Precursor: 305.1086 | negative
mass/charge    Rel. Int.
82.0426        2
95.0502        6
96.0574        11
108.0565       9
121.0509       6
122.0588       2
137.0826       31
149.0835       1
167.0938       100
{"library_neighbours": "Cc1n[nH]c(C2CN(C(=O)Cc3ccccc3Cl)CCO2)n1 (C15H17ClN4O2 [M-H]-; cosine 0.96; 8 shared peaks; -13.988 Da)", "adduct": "[M-H]-", "formula": "C14H18N4O2S", "fragments": "167.0938 C7H11N4O-, 137.0826 C6H9N4-, 121.0509 C5H5N4-, 108.0565 C5H6N3-, 96.0574 C4H6N3-, 95.0502 C6H7O-", "groups": "amide; morpholine; thiophene", "smiles": "Cc1n[nH]c(C2CN(C(=O)CCc3cccs3)CCO2)n1", "name": "1-[2-(3-methyl-1H-1,2,4-triazol-5-yl)morpholin-4-yl]-3-(thiophen-2-yl)propan-1-one", "instrument": "Bruker timsTOF Pro 2", "collision_energy": "40 eV", "ccs": "172.0"}
